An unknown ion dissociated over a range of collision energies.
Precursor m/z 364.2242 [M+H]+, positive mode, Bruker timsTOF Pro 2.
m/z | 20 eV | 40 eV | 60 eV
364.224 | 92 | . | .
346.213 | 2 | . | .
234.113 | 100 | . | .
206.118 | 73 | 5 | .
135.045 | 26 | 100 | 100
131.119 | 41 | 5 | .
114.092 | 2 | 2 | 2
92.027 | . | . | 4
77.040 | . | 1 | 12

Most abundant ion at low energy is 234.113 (C13H16NO3+); at high energy it is 135.045 (C8H7O2+).
Formula	C19H29N3O4
Smiles	COc1ccccc1C(=O)NC(C(=O)NCC1CN(C)CCO1)C(C)C
Name	2-[(2-methoxyphenyl)formamido]-3-methyl-N-[(4-methylmorpholin-2-yl)methyl]butanamide
